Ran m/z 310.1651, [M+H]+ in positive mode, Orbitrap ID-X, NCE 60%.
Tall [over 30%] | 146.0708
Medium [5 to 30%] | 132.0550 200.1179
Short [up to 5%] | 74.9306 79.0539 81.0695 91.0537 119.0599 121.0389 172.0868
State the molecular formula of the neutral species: C17H19N5O
What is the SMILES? Cc1cnc(OCC2CCCN(c3ccc(C#N)cn3)C2)nc1
